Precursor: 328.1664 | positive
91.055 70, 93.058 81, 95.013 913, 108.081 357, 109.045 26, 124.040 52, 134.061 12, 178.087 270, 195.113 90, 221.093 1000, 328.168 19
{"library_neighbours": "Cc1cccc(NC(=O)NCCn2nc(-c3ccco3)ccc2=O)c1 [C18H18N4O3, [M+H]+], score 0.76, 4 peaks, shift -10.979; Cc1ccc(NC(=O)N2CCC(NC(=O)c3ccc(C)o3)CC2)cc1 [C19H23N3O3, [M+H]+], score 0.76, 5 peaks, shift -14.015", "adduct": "[M+H]+", "candidate_formulas": "C10H23ClFN7O2 (+1.7 ppm), C18H21N3O3 (+2.5 ppm), C10H26ClN7OS (-5.1 ppm); 36 CHNOPSFCl formulas within 10 ppm", "formula": "C18H21N3O3", "smiles": "c1ccoc1C(=O)N1CCC(NC(=O)Nc2cccc(C)c2)CC1", "instrument": "Bruker timsTOF Pro 2", "collision_energy": "20/40/60 eV combined", "ccs": "178.3"}
